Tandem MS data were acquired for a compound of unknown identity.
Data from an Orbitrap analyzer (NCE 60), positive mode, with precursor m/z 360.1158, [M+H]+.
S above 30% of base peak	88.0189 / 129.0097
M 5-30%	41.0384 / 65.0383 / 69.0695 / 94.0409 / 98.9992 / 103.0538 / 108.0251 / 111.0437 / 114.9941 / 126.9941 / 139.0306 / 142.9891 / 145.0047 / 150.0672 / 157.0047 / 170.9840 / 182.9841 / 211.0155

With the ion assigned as [M+H]+, the free molecule has mass 360.1158 - 1.0073 = 359.1085.
5 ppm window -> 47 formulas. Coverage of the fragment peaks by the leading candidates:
C9H17F3N7O3P +0.7 ppm, 90%
C10H19F2N5O5S +2.9 ppm, 93%
C16H20F2NO4P -3.6 ppm, 100%
C17H20ClF2NO3 -4.0 ppm, 100%
C17H20ClF2NO3 and C16H20F2NO4P tie on the fragments. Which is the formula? C17H20ClF2NO3 (-4.0 ppm, RDBE 7).
What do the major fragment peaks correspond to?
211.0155 C10H8ClO3+, loss of C7H13F2N
157.0047 C7H6ClO2+, loss of C10H15F2NO
142.9891 C6H4ClO2+, loss of C11H17F2NO
129.0097 C6H6ClO+, loss of C11H15F2NO2
126.9941 C6H4ClO+, loss of C11H17F2NO2
88.0189 C3H3FNO+, loss of C14H18ClFO2
69.0695 C5H9+, loss of C12H12ClF2NO3
For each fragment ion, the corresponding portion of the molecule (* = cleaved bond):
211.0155 *C(=O)c1cc(Cl)c2c(c1)OCCCO2
69.0695 *CC1CCC1
Correct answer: O=C(c1cc(Cl)c2c(c1)OCCCO2)N(CC(F)F)CC1CCC1 with formula C17H20ClF2NO3
A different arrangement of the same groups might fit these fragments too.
